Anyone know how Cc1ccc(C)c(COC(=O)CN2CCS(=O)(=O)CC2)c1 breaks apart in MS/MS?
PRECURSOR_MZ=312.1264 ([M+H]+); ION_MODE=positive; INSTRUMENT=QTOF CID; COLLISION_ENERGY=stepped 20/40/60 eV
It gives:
# HIGH
119.086
# MID
117.071	91.055
# LOW
178.123	104.061	103.054	93.069	77.039
CCS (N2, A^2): 225.2
